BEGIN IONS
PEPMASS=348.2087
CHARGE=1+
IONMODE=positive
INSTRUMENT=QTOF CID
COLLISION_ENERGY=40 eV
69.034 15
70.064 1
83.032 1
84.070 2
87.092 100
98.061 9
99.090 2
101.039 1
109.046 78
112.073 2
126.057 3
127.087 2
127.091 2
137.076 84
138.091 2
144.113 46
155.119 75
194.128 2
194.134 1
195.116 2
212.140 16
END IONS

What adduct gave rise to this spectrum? [M+H]+
Annotated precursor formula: C19H27FN3O2+
Assign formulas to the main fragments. 155.119 C8H15N2O+, 144.113 C6H14N3O+, 137.076 C9H10F+, 109.046 C7H6F+, 87.092 C4H11N2+
Fragment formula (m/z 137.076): C9H10F+
What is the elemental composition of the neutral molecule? C19H26FN3O2
Deduced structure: CC(C)(NCC(=O)N1CCN(C(=O)C2CC2)CC1)c1cccc(F)c1
